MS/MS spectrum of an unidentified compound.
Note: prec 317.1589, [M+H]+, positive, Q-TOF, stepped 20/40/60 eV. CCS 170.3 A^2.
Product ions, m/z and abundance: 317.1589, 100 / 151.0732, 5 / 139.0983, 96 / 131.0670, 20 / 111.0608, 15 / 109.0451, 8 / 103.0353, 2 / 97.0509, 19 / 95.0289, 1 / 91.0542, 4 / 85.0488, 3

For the [M+H]+ case the neutral comes to 317.1589 - 1.0073 = 316.1516 Da.
Of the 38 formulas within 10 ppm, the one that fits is C14H19F3N4O (+1.7 ppm, RDBE 6).
Going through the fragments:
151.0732 C7H10F3+, loss of C7H10N4O
139.0983 C6H11N4+, loss of C8H9F3O
131.0670 C7H9F2+, loss of C7H11FN4O
111.0608 C7H8F+, loss of C7H12F2N4O
109.0451 C7H6F+, loss of C7H14F2N4O
97.0509 C3H5N4+, loss of C11H15F3O
91.0542 C7H7+, loss of C7H13F3N4O
Which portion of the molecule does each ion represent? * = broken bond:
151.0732 *C1CCCC(C(F)(F)F)C1
139.0983 *N1CC(C)Cn2ncnc21
Best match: CC1CN(C(=O)C2CCCC(C(F)(F)F)C2)c2ncnn2C1 [C14H19F3N4O]
Note: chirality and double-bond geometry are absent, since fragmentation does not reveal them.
